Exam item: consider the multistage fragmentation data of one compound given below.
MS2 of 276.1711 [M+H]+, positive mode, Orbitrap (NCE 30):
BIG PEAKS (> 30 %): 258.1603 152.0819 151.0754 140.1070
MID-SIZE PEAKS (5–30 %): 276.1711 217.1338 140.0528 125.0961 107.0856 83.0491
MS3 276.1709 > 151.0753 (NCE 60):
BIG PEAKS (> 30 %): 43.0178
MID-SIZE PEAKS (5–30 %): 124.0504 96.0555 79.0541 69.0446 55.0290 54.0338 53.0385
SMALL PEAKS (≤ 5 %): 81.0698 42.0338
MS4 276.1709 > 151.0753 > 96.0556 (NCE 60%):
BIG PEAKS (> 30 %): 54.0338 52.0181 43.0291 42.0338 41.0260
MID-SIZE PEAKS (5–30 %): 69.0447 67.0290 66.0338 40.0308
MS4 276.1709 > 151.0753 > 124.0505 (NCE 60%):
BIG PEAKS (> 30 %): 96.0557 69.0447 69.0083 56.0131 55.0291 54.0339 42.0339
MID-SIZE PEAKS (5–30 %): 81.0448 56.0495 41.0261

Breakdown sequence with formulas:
C15H22N3O2+ -(C6H11N3)-> C9H11O2+
- Give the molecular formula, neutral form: C15H21N3O2
- Deduced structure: CCc1[nH]nc(NC(=O)c2cc(C(C)C)oc2C)c1C
